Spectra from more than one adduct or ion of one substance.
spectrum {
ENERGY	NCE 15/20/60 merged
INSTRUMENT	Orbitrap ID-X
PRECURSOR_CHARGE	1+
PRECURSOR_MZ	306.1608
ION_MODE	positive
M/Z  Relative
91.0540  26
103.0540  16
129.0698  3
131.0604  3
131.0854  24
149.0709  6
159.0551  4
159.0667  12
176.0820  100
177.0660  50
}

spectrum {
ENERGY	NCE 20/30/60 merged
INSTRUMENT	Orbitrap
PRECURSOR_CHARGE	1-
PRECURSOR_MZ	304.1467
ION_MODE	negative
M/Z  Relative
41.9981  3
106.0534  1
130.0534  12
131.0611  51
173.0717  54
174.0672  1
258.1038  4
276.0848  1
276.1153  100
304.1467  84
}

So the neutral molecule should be 305.1535 from 306.1608 as [M+H]+; 305.1540 from 304.1467 as [M-H]-.
formula: C19H19N3O
fragments: from the [M-H]- precursor, 258.1038 C17H12N3-; 131.0611 C8H7N2-; 130.0534 C8H6N2-; 41.9981 CNO-
smiles: c12cccc(C(=O)NC3(c4ccccc4)CCC3)c1nc(C)[nH]2
